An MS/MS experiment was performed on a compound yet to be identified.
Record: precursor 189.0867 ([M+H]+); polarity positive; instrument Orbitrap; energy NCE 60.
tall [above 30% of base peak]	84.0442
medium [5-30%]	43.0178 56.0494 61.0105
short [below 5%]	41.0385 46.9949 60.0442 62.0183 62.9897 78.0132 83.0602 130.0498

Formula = C7H12N2O4
Smiles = CC(=O)NC(CCC(N)=O)C(=O)O
Name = N-Acetyl-L-glutamine
Reported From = Caenorhabditis elegans
